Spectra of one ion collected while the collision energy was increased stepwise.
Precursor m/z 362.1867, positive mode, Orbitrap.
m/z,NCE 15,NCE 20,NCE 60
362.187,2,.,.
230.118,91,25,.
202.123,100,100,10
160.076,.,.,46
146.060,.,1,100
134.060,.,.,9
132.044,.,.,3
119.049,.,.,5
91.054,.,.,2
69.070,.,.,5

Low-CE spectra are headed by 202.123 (C13H16NO+); high-CE spectra are headed by 146.060 (C9H8NO+).
{"adduct": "[M+H]+", "fragments": "230.118 C14H16NO2+; 202.123 C13H16NO+; 160.076 C10H10NO+; 146.060 C9H8NO+", "formula": "C22H23N3O2", "class": "Organic acids and derivatives / Carboxylic acids and derivatives", "smiles": "CC(C)CC(C(=O)Nc1ccc2[nH]ccc2c1)N1Cc2ccccc2C1=O"}
